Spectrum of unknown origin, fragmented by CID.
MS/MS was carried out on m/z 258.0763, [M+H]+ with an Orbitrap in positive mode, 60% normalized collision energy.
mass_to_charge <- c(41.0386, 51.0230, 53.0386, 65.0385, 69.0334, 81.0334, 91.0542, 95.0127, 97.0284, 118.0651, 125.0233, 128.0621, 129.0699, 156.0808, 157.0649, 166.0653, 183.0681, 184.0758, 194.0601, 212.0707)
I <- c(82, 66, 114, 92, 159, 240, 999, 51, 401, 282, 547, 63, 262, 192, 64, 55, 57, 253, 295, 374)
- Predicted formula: C14H11NO4
- Which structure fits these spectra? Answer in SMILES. C1(=O)Cc2ccccc2N1Cc1ccoc1C(=O)O
